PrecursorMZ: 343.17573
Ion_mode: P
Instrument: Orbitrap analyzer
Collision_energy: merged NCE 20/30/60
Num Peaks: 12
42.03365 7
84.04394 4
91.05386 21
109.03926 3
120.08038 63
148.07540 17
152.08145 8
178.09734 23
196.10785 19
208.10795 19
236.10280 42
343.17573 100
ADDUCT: [M+H]+
FORMULA: C18H22N4O3
FRAGMENTS: 236.10280 C11H14N3O3+, 208.10795 C10H14N3O2+, 196.10785 C9H14N3O2+, 178.09734 C9H12N3O+, 152.08145 C7H10N3O+, 148.07540 C9H10NO+, 120.08038 C8H10N+, 91.05386 C7H7+
CLASS: Benzenoids > Benzene and substituted derivatives > Anilides
GROUPS: amide; benzene ring; morpholine; pyrimidine
SMILES: Cc1cc(=O)n(CC(=O)N(C)c2ccccc2)c(N2CCOCC2)n1
NAME: N-METHYL-2-[4-METHYL-2-(MORPHOLIN-4-YL)-6-OXO-1,6-DIHYDROPYRIMIDIN-1-YL]-N-PHENYLACETAMIDE
